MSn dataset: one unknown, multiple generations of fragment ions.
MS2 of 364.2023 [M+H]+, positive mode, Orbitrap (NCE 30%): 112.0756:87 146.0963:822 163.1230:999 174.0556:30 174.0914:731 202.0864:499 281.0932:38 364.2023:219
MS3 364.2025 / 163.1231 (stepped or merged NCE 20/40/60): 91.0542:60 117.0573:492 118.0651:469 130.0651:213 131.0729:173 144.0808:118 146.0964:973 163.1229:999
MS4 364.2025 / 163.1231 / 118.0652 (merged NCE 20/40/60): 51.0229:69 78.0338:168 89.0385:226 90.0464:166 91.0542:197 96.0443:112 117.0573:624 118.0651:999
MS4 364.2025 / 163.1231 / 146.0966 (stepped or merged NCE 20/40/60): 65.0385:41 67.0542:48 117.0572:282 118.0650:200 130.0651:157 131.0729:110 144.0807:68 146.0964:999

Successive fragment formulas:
C22H26N3O2+, minus C12H11NO2 gives C10H15N2+, minus C2H7N gives C8H8N+
C22H26N3O2+, minus C12H11NO2 gives C10H15N2+, minus H3N gives C10H12N+
- From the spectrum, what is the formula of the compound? C22H25N3O2
- Inferred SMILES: CCOc1cccc2[nH]cc(CC(=O)NCC3(c4ccccn4)CCC3)c12
